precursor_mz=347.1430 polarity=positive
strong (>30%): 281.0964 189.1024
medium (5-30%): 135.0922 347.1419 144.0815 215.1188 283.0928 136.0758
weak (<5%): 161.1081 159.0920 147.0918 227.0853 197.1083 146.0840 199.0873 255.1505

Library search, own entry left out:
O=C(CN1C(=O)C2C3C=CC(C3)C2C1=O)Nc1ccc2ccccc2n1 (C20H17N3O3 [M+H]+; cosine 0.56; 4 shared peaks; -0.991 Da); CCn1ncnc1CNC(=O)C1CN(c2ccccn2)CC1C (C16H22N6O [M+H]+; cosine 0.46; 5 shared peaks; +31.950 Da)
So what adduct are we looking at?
[M+H]+
Neutral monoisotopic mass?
346.1351
Which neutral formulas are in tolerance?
C18H22N2O3S (+1.8 ppm), C20H23ClO3 (+6.2 ppm), C14H28ClFO4S (-6.8 ppm), C16H21F3N2OS (+8.8 ppm); 78 CHNOPSFCl formulas within 10 ppm
Chemical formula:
C18H22N2O3S
Note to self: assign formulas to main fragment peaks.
281.0964 C13H17N2O3S+; 189.1024 C11H13N2O+; 135.0922 C8H11N2+
Proposed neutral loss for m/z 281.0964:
C5H6
Identify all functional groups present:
amide, aniline nitrogen, sulfonamide, benzene ring
Which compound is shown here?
N-[3-(1,1-dioxo-1lambda6,2-thiazolidin-2-yl)-4-methylphenyl]bicyclo[2.2.1]hept-5-ene-2-carboxamide
Deduced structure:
Cc1ccc(NC(=O)C2CC3C=CC2C3)cc1N1CCCS1(=O)=O
Instrument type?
Bruker timsTOF Pro 2
Energy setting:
stepped 20/40/60 eV
CCS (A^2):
188.1
